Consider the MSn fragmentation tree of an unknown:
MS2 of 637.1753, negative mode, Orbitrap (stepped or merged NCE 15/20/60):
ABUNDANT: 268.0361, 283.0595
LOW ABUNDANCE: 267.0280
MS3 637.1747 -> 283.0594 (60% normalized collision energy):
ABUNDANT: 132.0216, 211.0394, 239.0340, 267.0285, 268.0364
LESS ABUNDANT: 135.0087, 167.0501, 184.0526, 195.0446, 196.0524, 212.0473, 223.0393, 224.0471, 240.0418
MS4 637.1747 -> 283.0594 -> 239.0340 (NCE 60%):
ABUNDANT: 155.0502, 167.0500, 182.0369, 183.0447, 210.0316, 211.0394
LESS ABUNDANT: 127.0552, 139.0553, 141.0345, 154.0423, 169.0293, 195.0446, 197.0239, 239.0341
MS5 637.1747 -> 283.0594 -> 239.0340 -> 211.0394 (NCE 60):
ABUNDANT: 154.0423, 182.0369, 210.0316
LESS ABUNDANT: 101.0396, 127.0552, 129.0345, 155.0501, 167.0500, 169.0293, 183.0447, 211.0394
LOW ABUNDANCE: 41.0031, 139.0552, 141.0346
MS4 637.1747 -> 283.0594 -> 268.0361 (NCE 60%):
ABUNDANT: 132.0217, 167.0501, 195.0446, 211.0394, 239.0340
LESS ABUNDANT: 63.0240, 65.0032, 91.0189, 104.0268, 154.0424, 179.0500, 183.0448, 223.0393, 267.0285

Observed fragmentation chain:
C29H33O16- -(C13H22O11)-> C16H11O5- -(C2H4O)-> C14H7O4- -(CO)-> C13H7O3-
C29H33O16- -(C13H22O11)-> C16H11O5- -(CH3)-> C15H8O5-
adduct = [M+HCOO]-
formula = C28H32O14
smiles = COc1ccc(-c2coc3cc(OC4OC(COC5OC(C)C(O)C(O)C5O)C(O)C(O)C4O)cc(O)c3c2=O)cc1
